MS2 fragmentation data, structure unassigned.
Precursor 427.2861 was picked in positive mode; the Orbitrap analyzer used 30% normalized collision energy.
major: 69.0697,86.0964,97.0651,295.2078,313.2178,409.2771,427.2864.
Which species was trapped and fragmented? [M+H]+. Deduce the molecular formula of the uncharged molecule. C27H38O4. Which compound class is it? Lipids and lipid-like molecules > Prenol lipids. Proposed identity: (25R)-Spirost-4-ene-3,12-dione. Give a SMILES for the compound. CC1CCC2(OC1)OC1CC3C4CCC5=CC(=O)CCC5(C)C4CC(=O)C3(C)C1C2C. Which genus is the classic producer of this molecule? Tribulus.
